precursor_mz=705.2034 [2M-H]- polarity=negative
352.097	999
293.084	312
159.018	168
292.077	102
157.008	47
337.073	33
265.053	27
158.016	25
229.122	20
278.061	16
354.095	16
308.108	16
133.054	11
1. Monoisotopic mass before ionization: 353.1045
2. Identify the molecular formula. C15H19N3O5S
3. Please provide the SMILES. COc1ccc(CCC(=O)O)cc1NS(=O)(=O)c1cnn(C)c1C
4. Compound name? 3-[3-(1,5-dimethyl-1H-pyrazole-4-sulfonamido)-4-methoxyphenyl]propanoic acid
5. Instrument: Bruker timsTOF Pro 2
6. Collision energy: 60 eV
7. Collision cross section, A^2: 238.6
